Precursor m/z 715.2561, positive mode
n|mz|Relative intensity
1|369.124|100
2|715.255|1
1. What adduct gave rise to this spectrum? [2M+Na]+
2. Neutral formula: C18H19FN2O4
3. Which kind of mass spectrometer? Bruker timsTOF Pro 2
4. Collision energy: 20 eV
5. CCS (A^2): 259.5
